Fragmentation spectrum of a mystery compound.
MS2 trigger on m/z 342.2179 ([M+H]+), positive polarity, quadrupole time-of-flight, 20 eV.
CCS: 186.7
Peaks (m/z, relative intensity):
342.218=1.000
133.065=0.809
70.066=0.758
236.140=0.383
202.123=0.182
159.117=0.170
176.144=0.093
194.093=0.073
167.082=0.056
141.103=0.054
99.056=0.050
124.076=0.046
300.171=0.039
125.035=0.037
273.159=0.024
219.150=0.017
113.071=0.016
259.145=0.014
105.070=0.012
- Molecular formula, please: C20H27N3O2
- Suggested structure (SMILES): Cc1ccc(C)c(C2CCCN2C(=O)NCc2cc(C(C)C)no2)c1
